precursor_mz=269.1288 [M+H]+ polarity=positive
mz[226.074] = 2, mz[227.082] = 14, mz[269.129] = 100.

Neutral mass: 268.1212. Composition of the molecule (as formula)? C16H16N2O2. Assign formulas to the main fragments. 227.082 C13H11N2O2+. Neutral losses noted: C3H6 (propene) to 227.082. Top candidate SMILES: CC(C)Oc1ccccc1-c1cnc2c(c1)CC(=O)N2. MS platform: Orbitrap ID-X. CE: 20% (normalized).
